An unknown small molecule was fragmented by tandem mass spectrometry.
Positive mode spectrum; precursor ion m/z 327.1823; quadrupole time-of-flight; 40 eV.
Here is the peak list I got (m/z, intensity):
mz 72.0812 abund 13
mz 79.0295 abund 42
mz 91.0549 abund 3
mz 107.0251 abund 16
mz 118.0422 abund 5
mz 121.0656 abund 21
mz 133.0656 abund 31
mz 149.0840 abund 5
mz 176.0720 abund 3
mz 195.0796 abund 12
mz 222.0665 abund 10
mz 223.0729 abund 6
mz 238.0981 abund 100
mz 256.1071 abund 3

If [M+H]+ is correct, the neutral compound is 327.1823 - 1.0073 = 326.1750 Da.
Q: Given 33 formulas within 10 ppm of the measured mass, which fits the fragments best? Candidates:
C18H22N4O2 +2.3 ppm, 96%
C16H27N2O3P -2.8 ppm, 93%
C11H19FN10O +7.0 ppm, 93%
Formula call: C18H22N4O2 | +2.3 ppm | RDBE 10
Observed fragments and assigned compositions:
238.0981 C14H12N3O+, loss of C4H11NO
133.0656 C9H9O+, loss of C9H14N4O
121.0656 C8H9O+, loss of C10H14N4O
107.0251 C5H3N2O+, loss of C13H20N2O
79.0295 C4H3N2+, loss of C14H20N2O2
Give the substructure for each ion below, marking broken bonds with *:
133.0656 *CC(*)c1cccc(OC)c1
121.0656 *C(*)c1cccc(OC)c1
107.0251 *C(=O)c1cnccn1
79.0295 *c1cnccn1
Here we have N-[2-(3-methoxyphenyl)-2-(pyrrolidin-1-yl)ethyl]pyrazine-2-carboxamide, C18H22N4O2, whose SMILES is COc1cccc(C(CNC(=O)c2cnccn2)N2CCCC2)c1.
